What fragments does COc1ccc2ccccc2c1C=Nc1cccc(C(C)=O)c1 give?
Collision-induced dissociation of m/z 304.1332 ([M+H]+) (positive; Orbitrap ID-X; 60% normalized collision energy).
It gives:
strong (>30%): 92.0493 110.0599 118.0650 [C8H8N+] 120.0442 128.0493 [C9H6N+] 146.0598 [C9H8NO+]
medium (5-30%): 65.0384 91.0540 [C7H7+] 106.0649 [C7H8N+] 117.0571 [C8H7N+] 196.0519
